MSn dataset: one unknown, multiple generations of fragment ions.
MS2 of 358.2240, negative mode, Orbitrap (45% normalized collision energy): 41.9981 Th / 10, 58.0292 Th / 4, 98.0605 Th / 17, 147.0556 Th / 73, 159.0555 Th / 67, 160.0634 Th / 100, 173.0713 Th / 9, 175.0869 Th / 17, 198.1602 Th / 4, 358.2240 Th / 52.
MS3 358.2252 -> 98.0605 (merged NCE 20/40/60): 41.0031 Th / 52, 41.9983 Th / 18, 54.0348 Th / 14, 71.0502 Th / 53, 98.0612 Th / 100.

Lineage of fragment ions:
C19H28N5O2- -(C14H20N4O)-> C5H8NO-
ADDUCT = [M-H]-
FORMULA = C19H29N5O2
SMILES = Cc1[nH]c(=O)c(C#N)c(C)c1CCC(=O)NCC(C)N1CCN(C)CC1
